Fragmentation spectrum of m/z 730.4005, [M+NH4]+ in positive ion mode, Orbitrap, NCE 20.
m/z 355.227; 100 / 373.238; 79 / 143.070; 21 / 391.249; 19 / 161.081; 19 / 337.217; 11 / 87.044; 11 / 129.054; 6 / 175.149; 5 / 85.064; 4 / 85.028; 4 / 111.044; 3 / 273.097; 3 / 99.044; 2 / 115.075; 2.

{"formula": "C36H56O14", "class": "Lipids and lipid-like molecules > Steroids and steroid derivatives > Steroid lactones", "np_class": "Terpenoids; Steroids", "smiles": "COC1C(O)C(OC2CC(O)C3(C)C(CCC4C3CCC3(C)C(C5=CC(=O)OC5)CCC43O)C2)OC(C)C1OC1OC(CO)C(O)C(O)C1O", "name": "Acobioside a"}
